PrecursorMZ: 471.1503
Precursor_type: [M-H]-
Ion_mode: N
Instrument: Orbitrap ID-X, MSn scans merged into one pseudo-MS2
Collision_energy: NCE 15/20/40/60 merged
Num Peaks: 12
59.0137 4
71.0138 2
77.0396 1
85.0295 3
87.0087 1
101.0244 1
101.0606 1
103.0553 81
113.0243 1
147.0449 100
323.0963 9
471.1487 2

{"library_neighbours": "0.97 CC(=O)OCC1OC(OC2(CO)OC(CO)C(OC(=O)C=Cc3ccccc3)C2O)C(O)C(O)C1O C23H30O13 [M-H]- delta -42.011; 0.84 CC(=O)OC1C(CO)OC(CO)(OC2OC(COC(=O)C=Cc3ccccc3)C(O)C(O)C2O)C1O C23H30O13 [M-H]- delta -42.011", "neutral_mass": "472.1581", "formula": "C21H28O12", "class": "Phenylpropanoids and polyketides > Cinnamic acids and derivatives > Cinnamic acid esters", "smiles": "O=C(C=Cc1ccccc1)OC1C(CO)OC(CO)(OC2OC(CO)C(O)C(O)C2O)C1O"}
